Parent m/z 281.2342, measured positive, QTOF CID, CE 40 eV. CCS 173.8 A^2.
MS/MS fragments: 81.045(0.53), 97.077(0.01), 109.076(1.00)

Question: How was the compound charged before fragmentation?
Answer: [M+H]+
Question: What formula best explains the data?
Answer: C15H28N4O
Question: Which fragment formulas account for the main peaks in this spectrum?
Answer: 109.076 C6H9N2+; 81.045 C4H5N2+
Question: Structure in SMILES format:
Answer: CCn1cc(CN2CCN(CC(C)(C)O)C(C)C2)cn1
